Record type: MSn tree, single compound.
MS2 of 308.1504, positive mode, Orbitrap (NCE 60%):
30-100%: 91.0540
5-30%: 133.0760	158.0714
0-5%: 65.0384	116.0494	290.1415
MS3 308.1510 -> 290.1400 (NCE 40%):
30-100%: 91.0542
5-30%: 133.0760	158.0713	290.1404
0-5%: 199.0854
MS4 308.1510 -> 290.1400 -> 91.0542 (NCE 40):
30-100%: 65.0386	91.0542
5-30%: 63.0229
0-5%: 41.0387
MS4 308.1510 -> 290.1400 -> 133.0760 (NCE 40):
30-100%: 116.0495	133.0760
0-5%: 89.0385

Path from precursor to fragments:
C17H18N5O+ -(H2O)-> C17H16N5+ -(C10H9N5)-> C7H7+
Adduct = [M+H]+
Formula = C17H17N5O
Smiles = Nc1nc(NCc2ccccc2)nc(-c2ccccc2CO)n1
Name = Ogerin
